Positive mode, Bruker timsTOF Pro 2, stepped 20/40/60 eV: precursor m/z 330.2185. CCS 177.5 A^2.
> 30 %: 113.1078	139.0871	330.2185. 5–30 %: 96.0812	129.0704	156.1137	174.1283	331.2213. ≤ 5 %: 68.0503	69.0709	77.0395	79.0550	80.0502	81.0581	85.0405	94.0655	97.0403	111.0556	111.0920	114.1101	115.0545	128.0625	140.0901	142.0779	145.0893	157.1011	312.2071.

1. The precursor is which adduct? [M+H]+
2. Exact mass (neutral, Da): 329.2103
3. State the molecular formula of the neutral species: C19H27N3O2
4. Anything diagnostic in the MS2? 77.0395 = phenyl
5. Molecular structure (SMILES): CCC1(CNC(=O)N2CC3CCC2CN3)OCCc2ccccc21
